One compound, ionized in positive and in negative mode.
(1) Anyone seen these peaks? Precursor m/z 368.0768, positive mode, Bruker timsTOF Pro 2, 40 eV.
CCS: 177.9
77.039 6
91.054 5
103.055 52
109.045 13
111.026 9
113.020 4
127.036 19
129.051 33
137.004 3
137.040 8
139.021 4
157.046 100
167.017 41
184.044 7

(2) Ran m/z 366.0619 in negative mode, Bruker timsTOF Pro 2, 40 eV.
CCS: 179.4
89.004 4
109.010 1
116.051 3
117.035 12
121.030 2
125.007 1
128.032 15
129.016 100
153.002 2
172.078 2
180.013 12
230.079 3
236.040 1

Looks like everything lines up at 367.0695 from 368.0768 as [M+H]+, 367.0692 from 366.0619 as [M-H]- neutral.
FORMULA	C17H15F2NO4S
FRAGMENTS	from the [M-H]- precursor, 230.079 C14H10F2N-; 180.013 C8H6NO2S-; 129.016 C6H3F2O-; 117.035 C8H5O-; 89.004 C6HO-
NAME	2-(3,4-difluorophenoxy)-N-(1,1-dioxo-2,3-dihydro-1lambda6-benzothiophen-3-yl)propanamide
SMILES	CC(Oc1ccc(F)c(F)c1)C(=O)NC1CS(=O)(=O)c2ccccc21
